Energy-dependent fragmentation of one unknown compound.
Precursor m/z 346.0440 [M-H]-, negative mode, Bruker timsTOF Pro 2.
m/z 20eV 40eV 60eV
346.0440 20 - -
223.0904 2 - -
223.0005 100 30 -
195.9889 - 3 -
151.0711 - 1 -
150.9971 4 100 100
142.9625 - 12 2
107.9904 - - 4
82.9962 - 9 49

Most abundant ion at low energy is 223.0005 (C9H7N2OS2-); at high energy it is 150.9971 (C6H3N2OS-).
Major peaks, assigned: 223.0005 C9H7N2OS2-, 150.9971 C6H3N2OS-, 82.9962 C4H3S-
Which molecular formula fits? C14H13N5O2S2
Putative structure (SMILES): Cn1ccc(NC(=O)Cc2csc(NC(=O)c3cccs3)n2)n1
